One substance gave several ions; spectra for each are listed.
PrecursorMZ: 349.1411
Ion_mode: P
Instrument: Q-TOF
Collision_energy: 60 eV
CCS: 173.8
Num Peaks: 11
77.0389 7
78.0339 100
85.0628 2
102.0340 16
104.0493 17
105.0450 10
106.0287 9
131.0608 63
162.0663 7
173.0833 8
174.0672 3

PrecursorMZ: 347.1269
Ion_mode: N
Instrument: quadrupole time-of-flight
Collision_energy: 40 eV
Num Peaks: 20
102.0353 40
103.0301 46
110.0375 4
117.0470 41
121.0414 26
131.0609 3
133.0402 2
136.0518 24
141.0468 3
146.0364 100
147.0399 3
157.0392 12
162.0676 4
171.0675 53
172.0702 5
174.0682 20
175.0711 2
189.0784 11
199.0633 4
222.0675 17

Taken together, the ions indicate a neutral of 348.1338 from 349.1411 as [M+H]+; 348.1342 from 347.1269 as [M-H]-.
Q: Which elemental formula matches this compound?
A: C18H16N6O2
Q: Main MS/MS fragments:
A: from the [M+H]+ precursor, 173.0833 C9H9N4+, 131.0608 C8H7N2+, 104.0493 C7H6N+, 102.0340 C7H4N+, 78.0339 C5H4N+
Q: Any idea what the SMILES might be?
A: N#Cc1ccc(NCC(=O)NCCc2noc(-c3ccccn3)n2)cc1
